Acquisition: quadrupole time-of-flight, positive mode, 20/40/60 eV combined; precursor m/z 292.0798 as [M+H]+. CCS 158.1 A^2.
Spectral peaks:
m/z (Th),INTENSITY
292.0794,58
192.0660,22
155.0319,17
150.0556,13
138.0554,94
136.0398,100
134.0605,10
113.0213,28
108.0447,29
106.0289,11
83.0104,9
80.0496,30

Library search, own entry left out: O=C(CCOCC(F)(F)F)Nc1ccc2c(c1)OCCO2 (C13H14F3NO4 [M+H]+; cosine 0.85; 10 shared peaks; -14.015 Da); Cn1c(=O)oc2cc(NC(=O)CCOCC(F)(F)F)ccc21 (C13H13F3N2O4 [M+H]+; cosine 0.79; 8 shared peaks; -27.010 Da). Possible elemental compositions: C10H15ClFN5S (+1.5 ppm), C12H12F3NO4 (+2.3 ppm), C14H13NO6 (-6.1 ppm), C12H13ClF3N3 (-8.5 ppm); 43 CHNOPSFCl formulas within 10 ppm. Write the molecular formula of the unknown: C12H12F3NO4. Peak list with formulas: 138.0554 C7H8NO2+, 136.0398 C7H6NO2+, 80.0496 C5H6N+. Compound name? N-(1,3-dioxaindan-5-yl)-3-(2,2,2-trifluoroethoxy)propanamide. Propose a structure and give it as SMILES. O=C(CCOCC(F)(F)F)Nc1ccc2c(c1)OCO2.
